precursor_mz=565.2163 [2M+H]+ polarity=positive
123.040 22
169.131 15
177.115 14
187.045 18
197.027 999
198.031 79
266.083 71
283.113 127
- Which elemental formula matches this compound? C13H18N2O3S
- RDBE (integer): 6
- Write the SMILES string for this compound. Cc1ccc(C(=O)N2CCC(N)C2)cc1S(C)(=O)=O
- Instrument: Bruker timsTOF Pro 2
- CE: 60 eV
- CCS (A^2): 222.4
